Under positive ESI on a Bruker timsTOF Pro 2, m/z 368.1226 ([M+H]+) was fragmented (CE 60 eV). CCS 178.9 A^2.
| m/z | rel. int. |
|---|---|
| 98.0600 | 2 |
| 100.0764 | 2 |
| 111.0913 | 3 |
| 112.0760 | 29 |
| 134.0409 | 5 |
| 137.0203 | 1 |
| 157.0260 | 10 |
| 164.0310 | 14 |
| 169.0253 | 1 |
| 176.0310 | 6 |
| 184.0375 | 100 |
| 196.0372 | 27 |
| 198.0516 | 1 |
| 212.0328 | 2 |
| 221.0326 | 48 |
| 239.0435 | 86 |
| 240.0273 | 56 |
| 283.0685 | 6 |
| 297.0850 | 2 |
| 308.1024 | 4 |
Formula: C17H16F3N3O3
Smiles: O=C(c1cc2ccc(C(F)(F)F)cc2[nH]c1=O)N1CCC(=O)N(C)CC1
